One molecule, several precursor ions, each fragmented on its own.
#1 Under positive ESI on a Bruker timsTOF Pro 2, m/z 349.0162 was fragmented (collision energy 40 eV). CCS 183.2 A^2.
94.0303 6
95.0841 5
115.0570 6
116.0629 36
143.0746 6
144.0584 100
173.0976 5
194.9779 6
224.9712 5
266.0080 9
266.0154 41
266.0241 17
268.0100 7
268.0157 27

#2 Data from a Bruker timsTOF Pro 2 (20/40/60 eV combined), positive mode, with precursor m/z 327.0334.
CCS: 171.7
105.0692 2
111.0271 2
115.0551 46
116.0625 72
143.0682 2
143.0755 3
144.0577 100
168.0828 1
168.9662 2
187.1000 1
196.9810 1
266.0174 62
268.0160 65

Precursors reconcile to 326.0270 from 349.0162 as [M+Na]+; 326.0261 from 327.0334 as [M+H]+.
Q: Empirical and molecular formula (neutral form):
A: C13H15BrN2O3
Q: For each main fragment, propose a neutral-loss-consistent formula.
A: from the [M+Na]+ precursor, 266.0154 C10H14BrNNaO+; 266.0080 C11H11BrN2O+; 144.0584 C10H8O+; 143.0746 C10H9N+; 116.0629 C9H8+
Q: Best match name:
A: 2-{[2-(3-bromophenyl)cyclopropyl]formamido}ethyl carbamate
Q: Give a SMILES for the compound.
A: N(CCOC(N)=O)C(=O)C1CC1c1cccc(Br)c1
